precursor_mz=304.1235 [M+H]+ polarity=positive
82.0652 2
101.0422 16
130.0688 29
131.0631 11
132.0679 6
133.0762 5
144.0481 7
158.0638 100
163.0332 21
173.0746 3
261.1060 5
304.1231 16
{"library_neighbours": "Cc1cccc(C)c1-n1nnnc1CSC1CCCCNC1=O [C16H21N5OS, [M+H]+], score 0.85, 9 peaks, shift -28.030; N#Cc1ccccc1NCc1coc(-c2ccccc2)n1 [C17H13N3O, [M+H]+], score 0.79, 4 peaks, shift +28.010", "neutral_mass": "303.1154", "formula": "C14H17N5OS", "fragments": "158.0638 C7H12NOS+, 144.0481 C6H10NOS+, 130.0688 C6H12NS+, 101.0422 C5H9S+", "smiles": "O=C1NCCCCC1SCc1nnnn1-c1ccccc1", "instrument": "Bruker timsTOF Pro 2", "collision_energy": "20 eV", "ccs": "168.5"}
